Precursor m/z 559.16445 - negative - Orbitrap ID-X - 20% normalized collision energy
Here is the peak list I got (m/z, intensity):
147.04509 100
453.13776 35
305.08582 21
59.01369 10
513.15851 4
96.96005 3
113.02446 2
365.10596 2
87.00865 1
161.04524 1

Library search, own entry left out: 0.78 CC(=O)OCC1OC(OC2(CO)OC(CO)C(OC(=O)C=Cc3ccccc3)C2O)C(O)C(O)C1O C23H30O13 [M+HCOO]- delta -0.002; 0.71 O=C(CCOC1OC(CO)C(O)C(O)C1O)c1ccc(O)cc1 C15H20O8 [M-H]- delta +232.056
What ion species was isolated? [M+HCOO]-
Which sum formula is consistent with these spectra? C23H30O13
What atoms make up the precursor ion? C24H31O15-
Assigned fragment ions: 513.15851 C23H29O13-, 453.13776 C21H25O11-, 305.08582 C12H17O9-, 59.01369 C2H3O2-
Notable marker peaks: 113.02446 = hexuronic-acid or hexose ring fragment; 59.01369 = acetate or sugar cross-ring ion
Compound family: Cinnamic acid esters
Structural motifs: ester; alcohol; glycoside; benzene ring
Tentative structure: CC(=O)OC1C(CO)OC(CO)(OC2OC(COC(=O)C=Cc3ccccc3)C(O)C(O)C2O)C1O
